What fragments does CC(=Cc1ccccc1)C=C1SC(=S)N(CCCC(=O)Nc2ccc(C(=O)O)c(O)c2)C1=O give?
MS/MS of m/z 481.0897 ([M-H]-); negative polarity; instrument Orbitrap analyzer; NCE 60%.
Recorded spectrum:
57.9752/1.00
108.0451/0.07
141.0705/0.10
148.0762/0.04
158.0609/0.04
176.0712/0.35
220.0606/0.09
